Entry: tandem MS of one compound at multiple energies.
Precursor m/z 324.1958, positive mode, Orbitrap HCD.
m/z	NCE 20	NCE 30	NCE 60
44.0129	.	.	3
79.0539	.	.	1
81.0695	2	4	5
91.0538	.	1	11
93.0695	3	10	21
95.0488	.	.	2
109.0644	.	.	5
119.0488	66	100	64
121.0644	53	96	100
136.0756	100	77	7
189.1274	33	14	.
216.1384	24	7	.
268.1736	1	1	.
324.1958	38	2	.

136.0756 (C8H10NO+) rules the low-energy spectrum, and 121.0644 (C8H9O+) rules the high-energy one.
1. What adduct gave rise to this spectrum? [M+H]+
2. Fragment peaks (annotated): 216.1384 C14H18NO+; 189.1274 C13H17O+; 136.0756 C8H10NO+; 121.0644 C8H9O+; 119.0488 C8H7O+; 93.0695 C7H9+; 91.0538 C7H7+
3. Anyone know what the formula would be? C21H25NO2
4. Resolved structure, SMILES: COc1ccc(C2(CNC(=O)c3ccc(C)cc3)CCCC2)cc1
